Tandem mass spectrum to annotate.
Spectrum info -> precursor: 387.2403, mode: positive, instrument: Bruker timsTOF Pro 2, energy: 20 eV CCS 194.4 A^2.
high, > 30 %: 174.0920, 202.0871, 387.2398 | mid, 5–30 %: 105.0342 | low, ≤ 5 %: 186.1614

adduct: [M+H]+
neutral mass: 386.2318
precursor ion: C21H31N4O3+
fragments: 202.0871 C12H12NO2+; 186.1614 C9H20N3O+; 174.0920 C11H12NO+; 105.0342 C7H5O+
diagnostic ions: 105.0342 = benzoyl
formula: C21H30N4O3
smiles: CC(C)NC(=O)CN1CCN(C(=O)C2CCCN2C(=O)c2ccccc2)CC1
